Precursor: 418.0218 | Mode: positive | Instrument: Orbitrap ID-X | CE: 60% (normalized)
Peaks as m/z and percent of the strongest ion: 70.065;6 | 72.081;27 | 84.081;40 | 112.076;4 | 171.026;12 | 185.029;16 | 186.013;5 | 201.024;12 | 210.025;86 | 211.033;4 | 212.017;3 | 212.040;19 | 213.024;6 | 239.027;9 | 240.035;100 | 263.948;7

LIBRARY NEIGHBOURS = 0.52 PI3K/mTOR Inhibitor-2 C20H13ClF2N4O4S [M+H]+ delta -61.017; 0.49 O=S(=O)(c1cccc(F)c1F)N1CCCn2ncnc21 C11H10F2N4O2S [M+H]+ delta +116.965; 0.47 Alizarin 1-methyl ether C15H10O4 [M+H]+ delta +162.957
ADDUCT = [M+H]+
FORMULA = C18H16BrN3O2S
FRAGMENTS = 239.027 C13H7N2OS+; 84.081 C5H10N+; 72.081 C4H10N+
GROUPS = amide; benzene ring; pyrrolidine; thiophene; pyrimidine; aryl bromide
SMILES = O=C(Cn1cnc2scc(-c3ccc(Br)cc3)c2c1=O)N1CCCC1
